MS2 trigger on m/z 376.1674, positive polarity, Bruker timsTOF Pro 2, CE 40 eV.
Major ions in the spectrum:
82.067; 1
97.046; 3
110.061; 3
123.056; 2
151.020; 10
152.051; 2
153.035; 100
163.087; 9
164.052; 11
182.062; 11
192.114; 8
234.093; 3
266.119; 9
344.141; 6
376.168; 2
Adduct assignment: [M+H]+
Neutral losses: CH4O (methanol) to 344.141
Deduce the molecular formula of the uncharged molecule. C19H22FN3O4
Tentative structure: COC1(c2nc(C3CC3)no2)CCN(Cc2ccc(F)cc2C(=O)O)CC1
What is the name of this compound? 2-{[4-(3-cyclopropyl-1,2,4-oxadiazol-5-yl)-4-methoxypiperidin-1-yl]methyl}-5-fluorobenzoic acid
